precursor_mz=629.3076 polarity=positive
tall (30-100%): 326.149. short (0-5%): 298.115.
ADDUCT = [2M+Na]+
FORMULA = C16H21N3O3
PRECURSOR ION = C32H42N6NaO6+
FRAGMENTS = 326.149 C16H21N3NaO3+; 298.115 C14H17N3NaO3+
RDBE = 8
SMILES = CCOC(=O)c1cn(C)nc1NC(=O)C1C2C3CCC(C3)C12
INSTRUMENT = Bruker timsTOF Pro 2
COLLISION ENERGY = 60 eV
CCS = 272.1
